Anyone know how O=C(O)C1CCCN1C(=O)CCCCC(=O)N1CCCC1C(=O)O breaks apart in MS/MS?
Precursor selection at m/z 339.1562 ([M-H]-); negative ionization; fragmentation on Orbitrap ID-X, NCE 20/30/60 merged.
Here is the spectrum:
strong (>30%): 339.1547 114.0556
medium (5-30%): 224.0923 180.1026 162.0921
weak (<5%): 83.0498
